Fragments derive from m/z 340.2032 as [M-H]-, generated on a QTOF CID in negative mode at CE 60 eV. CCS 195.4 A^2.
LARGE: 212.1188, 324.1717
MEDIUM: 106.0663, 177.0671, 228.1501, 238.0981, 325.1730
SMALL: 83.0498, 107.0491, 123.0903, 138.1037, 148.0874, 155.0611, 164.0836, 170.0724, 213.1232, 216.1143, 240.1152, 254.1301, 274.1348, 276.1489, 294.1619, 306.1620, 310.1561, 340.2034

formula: C20H27N3O2
smiles: Cc1cccc(-n2nc(C(C)(C)C)cc2NC(=O)C2CCOCC2)c1
name: N-[3-tert-butyl-1-(3-methylphenyl)-1H-pyrazol-5-yl]oxane-4-carboxamide
